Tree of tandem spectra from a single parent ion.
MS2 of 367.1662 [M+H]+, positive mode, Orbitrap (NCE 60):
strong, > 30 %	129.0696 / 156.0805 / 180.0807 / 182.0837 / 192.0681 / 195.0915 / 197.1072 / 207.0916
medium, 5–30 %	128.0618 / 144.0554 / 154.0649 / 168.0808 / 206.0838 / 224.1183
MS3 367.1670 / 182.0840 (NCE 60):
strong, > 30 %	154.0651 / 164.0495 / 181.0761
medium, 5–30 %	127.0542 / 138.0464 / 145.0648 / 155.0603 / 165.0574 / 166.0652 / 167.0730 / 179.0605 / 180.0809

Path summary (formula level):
C22H19N6+, minus C10H9N4 gives C12H10N2+
formula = C22H18N6
name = Rilpivirine
smiles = Cc1cc(C=CC#N)cc(C)c1Nc1ccnc(Nc2ccc(C#N)cc2)n1
